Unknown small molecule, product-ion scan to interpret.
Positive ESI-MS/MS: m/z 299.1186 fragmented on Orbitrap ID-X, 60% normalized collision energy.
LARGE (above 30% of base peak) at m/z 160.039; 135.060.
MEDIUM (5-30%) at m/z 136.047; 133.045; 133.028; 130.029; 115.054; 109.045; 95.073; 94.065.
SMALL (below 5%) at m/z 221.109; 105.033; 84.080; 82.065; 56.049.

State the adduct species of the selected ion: [M+H]+. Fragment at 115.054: C9H7+. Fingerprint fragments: 109.045 = fluorobenzyl; 105.033 = benzoyl. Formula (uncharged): C17H15FN2O2. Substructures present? imide, primary amine, benzene ring, aryl fluoride. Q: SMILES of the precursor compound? NC(Cc1cccc(F)c1)CN1C(=O)c2ccccc2C1=O.
